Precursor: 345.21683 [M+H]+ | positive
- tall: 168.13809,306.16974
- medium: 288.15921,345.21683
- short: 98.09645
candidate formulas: C17H32ClF3O (+0.5 ppm), C16H32F3O2P (+1.0 ppm), C20H28N2O3 (-1.3 ppm), C14H29N6O2P (+1.7 ppm); 15 CHNOPSFCl formulas within 5 ppm
formula: C20H28N2O3
precursor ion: C20H29N2O3+
rdbe: 8
groups: amide; benzene ring; piperidine
name: 4-[(1-BUTANOYLPIPERIDIN-3-YL)METHOXY]-N-CYCLOPROPYLBENZAMIDE
smiles: CCCC(=O)N1CCCC(COc2ccc(C(=O)NC3CC3)cc2)C1
instrument: Orbitrap ID-X
collision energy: 20% (normalized)
